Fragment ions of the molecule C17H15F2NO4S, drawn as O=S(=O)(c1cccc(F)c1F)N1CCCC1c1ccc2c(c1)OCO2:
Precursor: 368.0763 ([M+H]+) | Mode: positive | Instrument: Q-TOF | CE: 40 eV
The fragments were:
91.0548: 5 | 113.0205: 4 | 115.0551: 17 | 117.0706: 100 |
127.0552: 5 | 141.0265: 2 | 145.0658: 61 | 175.0765: 52 |
176.9826: 15 | 246.0403: 2
CCS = 167.5
